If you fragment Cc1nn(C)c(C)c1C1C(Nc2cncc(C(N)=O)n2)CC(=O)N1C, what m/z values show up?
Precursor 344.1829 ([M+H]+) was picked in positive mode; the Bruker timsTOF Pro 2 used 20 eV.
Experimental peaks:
m/z	relative abundance
111.092	11
203.057	10
206.130	12
234.099	100
287.162	6
296.114	4
313.140	27
344.185	15
Ion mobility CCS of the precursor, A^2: 176.2
